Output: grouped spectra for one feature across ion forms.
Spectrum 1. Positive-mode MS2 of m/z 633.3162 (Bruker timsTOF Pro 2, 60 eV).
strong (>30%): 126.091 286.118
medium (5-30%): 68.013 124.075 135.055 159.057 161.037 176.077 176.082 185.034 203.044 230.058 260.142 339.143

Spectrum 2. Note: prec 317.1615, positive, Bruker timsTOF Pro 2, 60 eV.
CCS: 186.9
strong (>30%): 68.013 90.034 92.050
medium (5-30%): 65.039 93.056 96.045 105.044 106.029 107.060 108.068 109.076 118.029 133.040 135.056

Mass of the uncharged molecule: 316.1545 from 633.3162 as [2M+H]+; 316.1542 from 317.1615 as [M+H]+.
- Molecular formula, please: C16H20N4O3
- Fragment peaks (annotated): from the [M+H]+ precursor, 109.076 C6H9N2+, 106.029 C6H4NO+, 92.050 C6H6N+, 90.034 C6H4N+, 68.013 C3H2NO+
- Putative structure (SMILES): CCC(C)c1cc(C(=O)Nc2cccc(NC(=O)NC)c2)on1
- Can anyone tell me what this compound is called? 3-(butan-2-yl)-N-{3-[(methylcarbamoyl)amino]phenyl}-1,2-oxazole-5-carboxamide
